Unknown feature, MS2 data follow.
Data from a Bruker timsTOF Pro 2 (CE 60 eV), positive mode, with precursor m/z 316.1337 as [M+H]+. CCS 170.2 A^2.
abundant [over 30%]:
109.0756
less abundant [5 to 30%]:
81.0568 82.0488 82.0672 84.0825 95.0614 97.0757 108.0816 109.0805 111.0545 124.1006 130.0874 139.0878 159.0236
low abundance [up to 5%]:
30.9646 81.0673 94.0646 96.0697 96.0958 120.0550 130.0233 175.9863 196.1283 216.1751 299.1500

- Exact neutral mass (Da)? 315.1253
- Key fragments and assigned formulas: 124.1006 C7H12N2+, 109.0756 C6H9N2+, 108.0816 C7H10N+, 97.0757 C5H9N2+, 95.0614 C5H7N2+
- Structurally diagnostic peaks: 84.0825 = tetrahydropyridinium (piperidine type)
- From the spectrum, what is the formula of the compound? C13H21N3O4S
- Equivalents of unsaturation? 5
- Putative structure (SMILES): CCn1nc(C)c(S(=O)(=O)N2CCC(C(=O)O)CC2)c1C
